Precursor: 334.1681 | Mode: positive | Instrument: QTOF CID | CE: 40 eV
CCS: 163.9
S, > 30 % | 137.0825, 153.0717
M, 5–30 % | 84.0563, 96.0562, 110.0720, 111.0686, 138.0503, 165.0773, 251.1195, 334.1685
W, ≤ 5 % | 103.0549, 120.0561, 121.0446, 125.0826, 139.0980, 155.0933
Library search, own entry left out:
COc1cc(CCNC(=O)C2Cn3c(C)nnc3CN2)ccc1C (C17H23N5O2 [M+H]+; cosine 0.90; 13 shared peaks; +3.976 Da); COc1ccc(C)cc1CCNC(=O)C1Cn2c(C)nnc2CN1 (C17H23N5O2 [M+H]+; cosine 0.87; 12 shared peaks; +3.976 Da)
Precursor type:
[M+H]+
What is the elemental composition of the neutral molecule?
C16H20FN5O2
Can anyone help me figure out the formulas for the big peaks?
153.0717 C9H10FO+, 137.0825 C6H9N4+, 84.0563 C3H6N3+
Present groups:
amide, methoxy, secondary amine, benzene ring, aryl fluoride
Give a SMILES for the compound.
COc1ccc(CCNC(=O)C2Cn3c(C)nnc3CN2)cc1F
